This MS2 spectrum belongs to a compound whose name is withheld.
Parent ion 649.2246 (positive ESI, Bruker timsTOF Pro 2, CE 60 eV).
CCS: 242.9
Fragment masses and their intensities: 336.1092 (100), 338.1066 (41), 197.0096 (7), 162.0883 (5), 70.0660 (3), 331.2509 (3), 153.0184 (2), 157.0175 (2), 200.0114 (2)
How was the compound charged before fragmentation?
[2M+Na]+
Deduce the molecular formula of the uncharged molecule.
C14H20ClN3O3
Substructure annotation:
carboxylic acid; amide; piperidine; pyrazole; aryl chloride
Deduced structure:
Cc1c(Cl)c(C(=O)N2CCCCC2CCC(=O)O)nn1C
